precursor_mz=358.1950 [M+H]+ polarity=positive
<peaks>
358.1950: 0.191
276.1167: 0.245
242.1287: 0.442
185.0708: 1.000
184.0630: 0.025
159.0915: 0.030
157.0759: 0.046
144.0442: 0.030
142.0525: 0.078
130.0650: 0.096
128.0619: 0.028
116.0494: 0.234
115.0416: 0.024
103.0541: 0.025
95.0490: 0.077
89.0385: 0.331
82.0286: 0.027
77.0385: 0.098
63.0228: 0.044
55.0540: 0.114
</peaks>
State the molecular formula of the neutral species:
C20H27N3OS
Notable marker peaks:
77.0385 = phenyl
Is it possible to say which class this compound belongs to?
Organoheterocyclic compounds > Azoles > Pyrazoles
Report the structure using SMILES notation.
Cc1cc(C(=O)NCCCSC2CCCCC2)n(-c2ccccc2)n1
What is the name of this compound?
N-[3-(CYCLOHEXYLSULFANYL)PROPYL]-3-METHYL-1-PHENYL-1H-PYRAZOLE-5-CARBOXAMIDE
Instrument:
Orbitrap ID-X, MSn scans merged into one pseudo-MS2
Energy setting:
merged NCE 20/30/40/60
